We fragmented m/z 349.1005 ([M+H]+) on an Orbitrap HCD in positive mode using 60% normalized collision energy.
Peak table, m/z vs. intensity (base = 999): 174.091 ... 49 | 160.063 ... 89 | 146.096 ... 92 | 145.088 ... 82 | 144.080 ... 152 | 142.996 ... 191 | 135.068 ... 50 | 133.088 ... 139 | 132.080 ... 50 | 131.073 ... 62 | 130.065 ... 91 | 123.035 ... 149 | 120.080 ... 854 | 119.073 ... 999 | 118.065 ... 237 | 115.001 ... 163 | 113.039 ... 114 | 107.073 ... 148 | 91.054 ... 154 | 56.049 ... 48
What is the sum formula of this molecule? C17H17FN2O3S
Canonical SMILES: c1cc(N2CCC(NS(=O)(=O)c3cccc(F)c3)C2=O)ccc1C
What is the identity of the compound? 3-FLUORO-N-[1-(4-METHYLPHENYL)-2-OXOPYRROLIDIN-3-YL]BENZENE-1-SULFONAMIDE
